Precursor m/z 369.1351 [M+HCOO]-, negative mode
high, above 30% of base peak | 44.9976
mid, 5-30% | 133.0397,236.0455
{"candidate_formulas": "C13H20N6O2S (+0.2 ppm), C21H16N4 (-1.8 ppm), C18H22F2OS (+2.9 ppm), C8H15F3N10O (-4.1 ppm), C10H18F6N4O (-4.9 ppm); 24 CHNOPSFCl formulas within 5 ppm", "formula": "C13H20N6O2S", "smiles": "CN(C1CCN(c2ncnc3ncn(C)c23)CC1)S(C)(=O)=O", "instrument": "Orbitrap ID-X", "collision_energy": "NCE 15/20/60 merged"}
